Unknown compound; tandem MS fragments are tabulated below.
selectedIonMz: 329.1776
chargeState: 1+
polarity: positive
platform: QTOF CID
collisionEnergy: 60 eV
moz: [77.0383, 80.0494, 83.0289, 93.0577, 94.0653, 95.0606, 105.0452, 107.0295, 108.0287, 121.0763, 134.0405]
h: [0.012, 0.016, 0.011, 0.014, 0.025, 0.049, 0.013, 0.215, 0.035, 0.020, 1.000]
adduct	[M+H]+
fragments	134.0405 C8H5FN+; 107.0295 C7H4F+; 95.0606 C5H7N2+
formula	C18H21FN4O
rdbe	10
smiles	COCC1CN(Cc2cc(C#N)ccc2F)CC1c1cnn(C)c1
